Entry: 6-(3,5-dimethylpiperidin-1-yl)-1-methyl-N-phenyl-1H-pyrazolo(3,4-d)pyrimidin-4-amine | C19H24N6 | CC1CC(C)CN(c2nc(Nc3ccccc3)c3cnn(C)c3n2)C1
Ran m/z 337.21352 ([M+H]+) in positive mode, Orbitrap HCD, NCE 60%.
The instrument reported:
masses <- c(55.05427, 69.06988, 95.04924, 97.10128, 112.11221, 114.12790, 123.06668, 148.06202, 199.09815, 224.09332, 239.10436, 241.11987, 253.11981, 293.15128, 335.19827, 337.21398)
heights <- c(73, 13, 4, 4, 6, 3, 7, 6, 19, 100, 11, 39, 56, 20, 13, 14)
ann <- c("C4H7+", "C5H9+", NA, "C7H13+", "C7H14N+", "C7H16N+", NA, "C6H6N5+", "C11H11N4+", "C12H10N5+", "C12H11N6+", "C12H13N6+", "C13H13N6+", "C16H17N6+", NA, "C19H25N6+")
